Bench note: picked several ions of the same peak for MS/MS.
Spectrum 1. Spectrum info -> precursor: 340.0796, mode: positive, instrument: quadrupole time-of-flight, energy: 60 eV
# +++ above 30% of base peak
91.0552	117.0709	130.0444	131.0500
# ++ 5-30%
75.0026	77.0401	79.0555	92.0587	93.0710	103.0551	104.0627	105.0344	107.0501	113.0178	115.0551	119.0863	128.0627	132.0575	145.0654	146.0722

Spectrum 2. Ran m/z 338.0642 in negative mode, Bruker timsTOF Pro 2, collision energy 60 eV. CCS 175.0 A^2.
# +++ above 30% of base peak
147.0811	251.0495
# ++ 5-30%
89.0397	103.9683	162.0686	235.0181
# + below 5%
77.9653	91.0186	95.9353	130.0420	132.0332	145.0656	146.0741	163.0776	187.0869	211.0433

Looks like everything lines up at 339.0723 from 340.0796 as [M+H]+; 339.0715 from 338.0642 as [M-H]- neutral.
Formula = C14H17N3O3S2
Fragments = from the [M-H]- precursor, 147.0811 C10H11O-, 91.0186 C6H3O-, 89.0397 C7H5-
Smiles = O1c2c(cccc2S(=O)(=O)Nc2nnc(CC)s2)CC1(C)C
